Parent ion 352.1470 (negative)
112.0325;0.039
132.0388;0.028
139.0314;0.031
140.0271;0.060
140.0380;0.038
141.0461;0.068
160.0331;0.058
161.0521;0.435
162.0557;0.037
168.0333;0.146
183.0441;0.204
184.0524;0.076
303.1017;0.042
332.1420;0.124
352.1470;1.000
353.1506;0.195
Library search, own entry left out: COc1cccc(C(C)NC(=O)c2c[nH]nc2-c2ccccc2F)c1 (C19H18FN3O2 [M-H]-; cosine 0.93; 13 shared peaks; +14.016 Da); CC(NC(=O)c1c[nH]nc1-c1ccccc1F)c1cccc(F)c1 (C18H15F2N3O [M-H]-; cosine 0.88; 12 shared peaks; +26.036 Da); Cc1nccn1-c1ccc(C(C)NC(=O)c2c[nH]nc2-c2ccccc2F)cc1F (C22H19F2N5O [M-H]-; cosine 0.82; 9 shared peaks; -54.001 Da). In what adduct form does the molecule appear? [M-H]-. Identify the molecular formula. C20H20FN3O2. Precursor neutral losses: FH (hydrogen fluoride) to 332.1420. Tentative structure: CCOc1cccc(C(C)NC(=O)c2c[nH]nc2-c2ccccc2F)c1. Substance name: N-[1-(3-ethoxyphenyl)ethyl]-3-(2-fluorophenyl)-1H-pyrazole-4-carboxamide. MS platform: Bruker timsTOF Pro 2. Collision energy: 20/40/60 eV combined. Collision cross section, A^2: 186.7.
